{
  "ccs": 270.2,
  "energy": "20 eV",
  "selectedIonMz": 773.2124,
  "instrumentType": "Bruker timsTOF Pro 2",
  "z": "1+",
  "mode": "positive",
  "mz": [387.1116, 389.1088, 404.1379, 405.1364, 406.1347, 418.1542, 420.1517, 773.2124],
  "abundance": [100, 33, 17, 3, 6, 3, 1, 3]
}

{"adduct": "[2M+H]+", "neutral_mass": "386.1033", "formula": "C20H19ClN2O4", "precursor_ion": "C40H39Cl2N4O8+"}
